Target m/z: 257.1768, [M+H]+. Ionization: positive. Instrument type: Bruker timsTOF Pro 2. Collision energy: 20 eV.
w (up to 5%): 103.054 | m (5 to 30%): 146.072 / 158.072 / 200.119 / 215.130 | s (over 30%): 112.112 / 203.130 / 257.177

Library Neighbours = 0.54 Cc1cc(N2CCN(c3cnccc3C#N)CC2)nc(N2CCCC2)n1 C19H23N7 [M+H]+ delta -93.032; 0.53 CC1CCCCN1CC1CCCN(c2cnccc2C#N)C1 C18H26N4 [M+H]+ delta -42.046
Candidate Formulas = C12H21FN4O (-1.6 ppm), C15H20N4 (+2.8 ppm), C9H22F2N4O2 (-6.1 ppm), C14H24O4 (+8.1 ppm); 5 CHNOPSFCl formulas within 10 ppm
Formula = C15H20N4
Smiles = CCN(Cc1ncn(-c2ccccc2)n1)CC1CC1
